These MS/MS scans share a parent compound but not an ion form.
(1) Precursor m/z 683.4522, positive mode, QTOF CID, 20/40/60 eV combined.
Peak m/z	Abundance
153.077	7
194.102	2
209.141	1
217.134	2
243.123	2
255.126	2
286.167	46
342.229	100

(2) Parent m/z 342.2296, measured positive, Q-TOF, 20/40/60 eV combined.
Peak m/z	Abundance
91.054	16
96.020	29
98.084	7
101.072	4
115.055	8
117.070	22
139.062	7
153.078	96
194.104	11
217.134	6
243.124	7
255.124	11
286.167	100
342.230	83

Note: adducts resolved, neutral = 341.2225 from 683.4522 as [2M+H]+, 341.2223 from 342.2296 as [M+H]+.
Formula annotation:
C19H27N5O
Interpreted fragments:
from the [2M+H]+ precursor, 342.229 C19H28N5O+; 286.167 C15H20N5O+; 153.077 C6H9N4O+
Deduced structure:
c1nc(C(=O)N2CCN(C)C(Cc3ccccc3)C2)nn1C(C)(C)C
